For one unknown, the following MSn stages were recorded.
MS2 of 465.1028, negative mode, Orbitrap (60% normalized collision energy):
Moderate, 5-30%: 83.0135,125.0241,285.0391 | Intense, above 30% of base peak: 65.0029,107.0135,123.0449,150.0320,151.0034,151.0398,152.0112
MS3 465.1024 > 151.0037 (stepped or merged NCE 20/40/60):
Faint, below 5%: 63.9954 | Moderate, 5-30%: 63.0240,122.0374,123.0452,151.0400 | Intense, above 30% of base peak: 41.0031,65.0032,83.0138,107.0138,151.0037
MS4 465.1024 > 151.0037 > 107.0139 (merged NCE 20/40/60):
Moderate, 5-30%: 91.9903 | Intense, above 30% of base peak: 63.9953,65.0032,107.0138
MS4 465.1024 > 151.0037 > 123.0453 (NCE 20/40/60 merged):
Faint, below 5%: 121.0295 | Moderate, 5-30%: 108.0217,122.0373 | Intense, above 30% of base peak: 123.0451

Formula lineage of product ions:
C21H21O12- -(C14H18O8)-> C7H3O4- -(CO2)-> C6H3O2-
ADDUCT	[M-H]-
FORMULA	C21H22O12
CLASS	Flavonoid glycosides
SMILES	c1c(O)cc(O)c2c1OC(c1ccc(O)c(O)c1)C(OC1OC(CO)C(O)C(O)C1O)C2=O
NAME	Taxifolin-3-glucoside
